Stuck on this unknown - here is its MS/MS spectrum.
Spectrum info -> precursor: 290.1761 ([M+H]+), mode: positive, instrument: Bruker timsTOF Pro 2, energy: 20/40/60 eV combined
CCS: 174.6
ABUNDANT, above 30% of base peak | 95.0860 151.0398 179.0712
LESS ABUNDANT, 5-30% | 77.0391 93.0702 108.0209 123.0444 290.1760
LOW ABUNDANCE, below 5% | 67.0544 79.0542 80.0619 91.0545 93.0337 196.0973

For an [M+H]+ ion, the uncharged species has mass 290.1761 - 1.0073 = 289.1688 Da.
How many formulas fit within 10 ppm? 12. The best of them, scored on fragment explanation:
C10H23N7OS +1.2 ppm, 92%
C17H23NO3 +3.6 ppm, 100%
C11H24N5O2P +7.1 ppm, 53%
Selected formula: C17H23NO3 (error +3.6 ppm, RDBE 7).
So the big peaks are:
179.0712 C10H11O3+, loss of C7H13N
151.0398 C8H7O3+, loss of C9H17N
123.0444 C7H7O2+, loss of C10H17NO
95.0860 C7H11+, loss of C10H13NO3
93.0702 C7H9+, loss of C10H15NO3
91.0545 C7H7+, loss of C10H17NO3
77.0391 C6H5+, loss of C11H19NO3; phenyl
67.0544 C5H7+, loss of C12H17NO3
Conclusion: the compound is CCOc1ccc(C(=O)NC(C2CC2)C2CC2)cc1OC, formula C17H23NO3.
